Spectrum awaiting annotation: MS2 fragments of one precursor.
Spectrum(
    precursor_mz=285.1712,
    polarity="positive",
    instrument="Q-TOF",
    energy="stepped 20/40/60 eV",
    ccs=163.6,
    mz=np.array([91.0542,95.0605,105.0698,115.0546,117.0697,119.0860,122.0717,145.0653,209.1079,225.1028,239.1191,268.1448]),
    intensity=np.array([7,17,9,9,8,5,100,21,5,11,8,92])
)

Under [M+H]+, neutral M equals 285.1712 - 1.0073 = 284.1639 Da.
Formula: C16H20N4O, +0.7 ppm, RDBE 9 (one of 17 candidates at 10 ppm).
My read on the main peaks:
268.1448 C16H18N3O+, loss of ammonia (H3N)
239.1191 C15H15N2O+, loss of CH6N2
225.1028 C14H13N2O+, loss of C2H8N2
145.0653 C10H9O+, loss of C6H12N4
122.0717 C6H8N3+, loss of C10H13NO
117.0697 C9H9+, loss of C7H12N4O
115.0546 C9H7+, loss of C7H14N4O
105.0698 C8H9+, loss of C8H12N4O
95.0605 C5H7N2+, loss of C11H14N2O
Conclusion: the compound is NCc1cccc(CCC(=O)N2CCc3[nH]ncc3C2)c1, formula C16H20N4O.
